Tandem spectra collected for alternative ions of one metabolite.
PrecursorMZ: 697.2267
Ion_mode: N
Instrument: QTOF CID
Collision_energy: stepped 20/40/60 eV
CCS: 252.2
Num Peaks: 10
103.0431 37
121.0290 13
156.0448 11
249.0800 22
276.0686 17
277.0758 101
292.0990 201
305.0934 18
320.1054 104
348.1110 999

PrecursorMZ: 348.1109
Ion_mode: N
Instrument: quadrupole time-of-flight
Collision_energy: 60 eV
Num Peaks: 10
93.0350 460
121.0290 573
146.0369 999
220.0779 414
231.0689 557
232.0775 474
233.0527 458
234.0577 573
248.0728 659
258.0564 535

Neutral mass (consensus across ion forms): 349.1170 from 697.2267 as [2M-H]-; 349.1182 from 348.1109 as [M-H]-
1. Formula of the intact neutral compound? C18H15N5O3
2. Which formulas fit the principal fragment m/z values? from the [M-H]- precursor, 248.0728 C16H10NO2-, 234.0577 C15H8NO2-, 232.0775 C16H10NO-, 220.0779 C15H10NO-
3. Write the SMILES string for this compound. c1ccc(NC(=O)c2c(C)oc3ccc(OC)cc23)cc1-c1nnn[nH]1
